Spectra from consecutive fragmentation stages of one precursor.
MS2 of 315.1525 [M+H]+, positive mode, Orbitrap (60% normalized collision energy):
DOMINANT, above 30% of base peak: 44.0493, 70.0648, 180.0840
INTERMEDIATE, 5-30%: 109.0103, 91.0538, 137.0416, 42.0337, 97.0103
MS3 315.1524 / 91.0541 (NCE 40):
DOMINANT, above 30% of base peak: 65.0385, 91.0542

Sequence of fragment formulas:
C18H23N2OS+, minus C11H16N2OS gives C7H7+
FORMULA: C18H22N2OS
SMILES: O=C(CN1CCC(c2cccs2)CC1)NCc1ccccc1
